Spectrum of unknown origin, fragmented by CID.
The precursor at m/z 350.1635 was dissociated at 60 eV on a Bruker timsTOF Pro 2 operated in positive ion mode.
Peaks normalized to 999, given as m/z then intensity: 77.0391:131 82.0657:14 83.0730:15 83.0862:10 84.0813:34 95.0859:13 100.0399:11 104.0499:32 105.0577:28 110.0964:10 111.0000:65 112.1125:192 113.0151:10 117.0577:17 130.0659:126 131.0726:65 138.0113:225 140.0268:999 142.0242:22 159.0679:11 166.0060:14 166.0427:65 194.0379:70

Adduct [M+H]+ -> M = 350.1635 - 1.0073 = 349.1562 Da
Filtering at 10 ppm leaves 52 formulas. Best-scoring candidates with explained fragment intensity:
C14H25FN3O4P -1.3 ppm, 91%
C18H24ClN3O2 +1.5 ppm, 95%
C10H21FN9O2P +6.4 ppm, 93%
Tied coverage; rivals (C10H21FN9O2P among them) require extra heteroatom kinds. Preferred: C18H24ClN3O2, +1.5 ppm, RDBE 8.
Subformula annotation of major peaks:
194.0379 C10H9ClNO+, loss of C8H16N2O
140.0268 C7H7ClN+, loss of C11H18N2O2
138.0113 C7H5ClN+, loss of C11H20N2O2
130.0659 C9H8N+, loss of C9H17ClN2O2
112.1125 C7H14N+, loss of C11H11ClN2O2
111.0000 C6H4Cl+, loss of C12H21N3O2
77.0391 C6H5+, loss of C12H20ClN3O2; phenyl
Here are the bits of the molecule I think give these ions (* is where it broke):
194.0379 *C1CC(=O)N(c2ccccc2Cl)C1
140.0268 *CN(*)c1ccccc1Cl
138.0113 *CN(*)c1ccccc1Cl
111.0000 *c1ccccc1Cl
Formula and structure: C18H24ClN3O2; C1(C(C)N)CCCN(C(=O)C2CC(=O)N(c3ccccc3Cl)C2)C1
